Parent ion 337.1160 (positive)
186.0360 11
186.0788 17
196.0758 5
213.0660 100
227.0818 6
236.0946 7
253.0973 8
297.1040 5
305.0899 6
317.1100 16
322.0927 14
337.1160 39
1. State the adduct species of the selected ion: [M+H]+
2. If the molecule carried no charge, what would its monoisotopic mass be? 336.1086
3. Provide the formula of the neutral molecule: C17H15F3N2O2
4. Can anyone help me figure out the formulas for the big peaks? 317.1100 C17H15F2N2O2+; 213.0660 C12H9N2O2+; 186.0788 C11H10N2O+
5. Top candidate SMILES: COc1ccc(-c2cccnc2)cc1NC(=O)C1(C(F)(F)F)CC1
6. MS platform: Orbitrap ID-X
7. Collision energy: NCE 45
